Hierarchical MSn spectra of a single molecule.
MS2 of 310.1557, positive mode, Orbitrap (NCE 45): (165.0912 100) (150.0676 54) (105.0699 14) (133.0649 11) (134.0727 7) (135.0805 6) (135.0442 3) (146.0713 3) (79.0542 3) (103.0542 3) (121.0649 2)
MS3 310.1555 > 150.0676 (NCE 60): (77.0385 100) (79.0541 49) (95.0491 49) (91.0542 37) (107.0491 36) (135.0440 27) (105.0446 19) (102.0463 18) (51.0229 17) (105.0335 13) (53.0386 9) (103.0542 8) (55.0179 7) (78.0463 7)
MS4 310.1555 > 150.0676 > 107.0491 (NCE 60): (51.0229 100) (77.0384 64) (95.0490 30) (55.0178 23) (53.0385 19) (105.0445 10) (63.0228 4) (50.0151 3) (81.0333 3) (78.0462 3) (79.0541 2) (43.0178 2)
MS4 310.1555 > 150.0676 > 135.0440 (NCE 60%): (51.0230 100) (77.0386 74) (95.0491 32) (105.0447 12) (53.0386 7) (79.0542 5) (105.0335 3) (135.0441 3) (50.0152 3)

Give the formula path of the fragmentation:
C18H20N3O2+ -(C9H10N3)-> C9H10O2+ -(C2H3O)-> C7H7O+
C18H20N3O2+ -(C9H10N3)-> C9H10O2+ -(CH3)-> C8H7O2+
Q: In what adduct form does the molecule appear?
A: [M+H]+
Q: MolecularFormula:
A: C18H19N3O2
Q: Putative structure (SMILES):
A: COc1ccc(CCNc2cnc3ccccc3n2)cc1OC
